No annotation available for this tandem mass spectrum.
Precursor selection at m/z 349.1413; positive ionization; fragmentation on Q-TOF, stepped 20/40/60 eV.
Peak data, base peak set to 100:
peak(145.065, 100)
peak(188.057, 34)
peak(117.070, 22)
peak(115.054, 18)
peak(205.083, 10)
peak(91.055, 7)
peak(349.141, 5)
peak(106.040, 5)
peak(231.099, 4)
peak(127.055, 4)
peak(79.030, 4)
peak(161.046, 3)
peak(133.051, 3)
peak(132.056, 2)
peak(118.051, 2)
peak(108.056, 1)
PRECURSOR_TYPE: [M+H]+. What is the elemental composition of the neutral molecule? C18H16N6O2. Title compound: 1-[(1S)-1-(1-benzofuran-2-yl)ethyl]-3-[1-(pyrimidin-2-yl)-1H-pyrazol-4-yl]urea. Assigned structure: CC(NC(=O)Nc1cnn(-c2ncccn2)c1)c1cc2ccccc2o1.
